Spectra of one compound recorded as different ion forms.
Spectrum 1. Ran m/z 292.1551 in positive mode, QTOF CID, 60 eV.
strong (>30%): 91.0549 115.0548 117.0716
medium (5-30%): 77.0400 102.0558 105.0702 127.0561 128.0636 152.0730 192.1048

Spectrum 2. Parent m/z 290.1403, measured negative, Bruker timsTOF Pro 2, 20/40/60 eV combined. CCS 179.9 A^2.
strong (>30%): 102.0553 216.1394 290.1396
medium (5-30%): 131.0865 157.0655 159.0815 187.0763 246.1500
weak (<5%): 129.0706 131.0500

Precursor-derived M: 291.1478 from 292.1551 as [M+H]+, 291.1476 from 290.1403 as [M-H]-.
Which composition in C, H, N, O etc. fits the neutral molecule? C16H21NO4
What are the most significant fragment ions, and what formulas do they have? from the [M-H]- precursor, 246.1500 C15H20NO2-, 216.1394 C14H18NO-, 187.0763 C12H11O2-, 157.0655 C11H9O-, 102.0553 C4H8NO2-
Can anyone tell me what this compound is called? 2-[N-ethyl-1-(2-phenyloxan-3-yl)formamido]acetic acid
Putative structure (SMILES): CCN(CC(=O)O)C(=O)C1CCCOC1c1ccccc1
